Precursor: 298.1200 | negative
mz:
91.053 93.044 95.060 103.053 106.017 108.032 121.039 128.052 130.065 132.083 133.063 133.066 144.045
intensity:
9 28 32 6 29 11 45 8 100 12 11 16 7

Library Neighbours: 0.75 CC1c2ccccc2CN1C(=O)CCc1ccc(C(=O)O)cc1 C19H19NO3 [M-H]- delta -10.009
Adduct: [M-H]-
Candidate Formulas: C16H17N3O3 (+1.0 ppm), C8H21N5O5S (+3.1 ppm), C12H21F3NO2P (+3.6 ppm), C11H18ClN7O (+3.8 ppm), C10H18N7O2P (+4.4 ppm); 32 CHNOPSFCl formulas within 10 ppm
Formula: C16H17N3O3
Fragments: 133.066 C9H9O-, 132.083 C9H10N-, 130.065 C9H8N-, 128.052 C9H6N-, 108.032 C5H4N2O-, 106.017 C5H2N2O-, 95.060 C5H7N2-, 93.044 C5H5N2-
Smiles: Cn1cc(CC(=O)N2CCc3c(cccc3C(=O)O)C2)cn1
Instrument: Bruker timsTOF Pro 2
Collision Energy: 60 eV
Ccs: 190.6
